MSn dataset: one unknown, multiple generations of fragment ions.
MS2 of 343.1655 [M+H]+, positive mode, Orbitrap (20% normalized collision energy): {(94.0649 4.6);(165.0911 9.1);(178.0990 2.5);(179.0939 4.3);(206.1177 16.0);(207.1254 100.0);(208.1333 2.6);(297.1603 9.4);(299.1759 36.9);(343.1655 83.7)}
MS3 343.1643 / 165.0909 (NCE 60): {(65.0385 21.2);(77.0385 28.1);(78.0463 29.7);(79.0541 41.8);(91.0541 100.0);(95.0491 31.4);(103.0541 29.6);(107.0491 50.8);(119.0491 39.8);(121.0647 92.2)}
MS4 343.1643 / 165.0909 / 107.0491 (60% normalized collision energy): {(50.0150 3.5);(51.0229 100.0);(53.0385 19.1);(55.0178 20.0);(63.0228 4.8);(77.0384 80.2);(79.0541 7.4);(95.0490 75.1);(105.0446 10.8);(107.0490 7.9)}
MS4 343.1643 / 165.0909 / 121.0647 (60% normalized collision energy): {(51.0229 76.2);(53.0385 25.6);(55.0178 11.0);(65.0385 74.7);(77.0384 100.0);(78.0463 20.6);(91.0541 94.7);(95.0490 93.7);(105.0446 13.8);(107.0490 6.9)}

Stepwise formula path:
C19H23N2O4+, minus C9H10N2O2 gives C10H13O2+, minus C3H6O gives C7H7O+
C19H23N2O4+, minus C9H10N2O2 gives C10H13O2+, minus C2H4O gives C8H9O+
FORMULA: C19H22N2O4
SMILES: COc1cc2c(cc1OC)CCN(C(C(=O)O)c1cccnc1)CC2
